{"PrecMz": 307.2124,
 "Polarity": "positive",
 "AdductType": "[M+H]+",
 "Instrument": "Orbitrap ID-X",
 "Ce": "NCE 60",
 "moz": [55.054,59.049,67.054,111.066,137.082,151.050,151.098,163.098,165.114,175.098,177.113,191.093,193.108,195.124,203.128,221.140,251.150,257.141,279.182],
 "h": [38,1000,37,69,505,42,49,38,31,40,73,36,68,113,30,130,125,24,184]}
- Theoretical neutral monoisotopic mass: 306.2056
- Elemental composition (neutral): C16H26N4O2
- Can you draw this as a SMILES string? COCCn1c(C2CCC2)nnc1N1CCOC2(CCC2)C1
